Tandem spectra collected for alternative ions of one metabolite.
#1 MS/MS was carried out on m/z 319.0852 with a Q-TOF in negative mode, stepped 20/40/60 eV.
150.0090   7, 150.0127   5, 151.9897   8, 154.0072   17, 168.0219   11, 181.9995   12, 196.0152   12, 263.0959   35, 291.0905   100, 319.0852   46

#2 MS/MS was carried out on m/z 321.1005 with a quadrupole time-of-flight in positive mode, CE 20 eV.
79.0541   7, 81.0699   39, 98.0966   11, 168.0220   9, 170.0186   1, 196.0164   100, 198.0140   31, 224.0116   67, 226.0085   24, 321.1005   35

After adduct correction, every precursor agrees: 320.0925 from 319.0852 as [M-H]-; 320.0932 from 321.1005 as [M+H]+.
MolecularFormula: C16H17ClN2O3. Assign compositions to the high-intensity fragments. from the [M-H]- precursor, 291.0905 C15H16ClN2O2-, 263.0959 C14H16ClN2O-, 196.0152 C9H7ClNO2-, 181.9995 C8H5ClNO2-, 154.0072 C7H5ClNO-. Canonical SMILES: O=C(CN1C(=O)COc2ccc(Cl)cc21)NC1CC2CC2C1.
